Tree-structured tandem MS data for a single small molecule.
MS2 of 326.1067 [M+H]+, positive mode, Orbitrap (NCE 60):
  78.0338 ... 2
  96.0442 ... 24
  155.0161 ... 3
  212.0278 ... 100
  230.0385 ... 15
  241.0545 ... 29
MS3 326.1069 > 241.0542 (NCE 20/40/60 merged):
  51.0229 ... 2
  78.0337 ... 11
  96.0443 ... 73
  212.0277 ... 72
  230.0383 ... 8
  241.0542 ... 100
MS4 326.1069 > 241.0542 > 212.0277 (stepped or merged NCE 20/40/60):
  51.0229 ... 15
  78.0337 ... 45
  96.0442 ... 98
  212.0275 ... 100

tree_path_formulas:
C16H16N5OS+ -(C4H7NO)-> C12H9N4S+ -(CH3N)-> C11H6N3S+
State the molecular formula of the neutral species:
C16H15N5OS
Molecular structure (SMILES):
c12nc(-c3ccccn3)nc(NCC(=O)NC3CC3)c1ccs2
